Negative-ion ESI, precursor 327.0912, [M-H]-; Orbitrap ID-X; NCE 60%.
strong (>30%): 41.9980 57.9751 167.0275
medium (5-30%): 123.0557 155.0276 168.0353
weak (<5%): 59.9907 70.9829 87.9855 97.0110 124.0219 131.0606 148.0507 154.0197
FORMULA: C16H16N4O2S
SMILES: Cc1ccc(-c2noc(CSc3nc(=O)c(C)c(C)[nH]3)n2)cc1
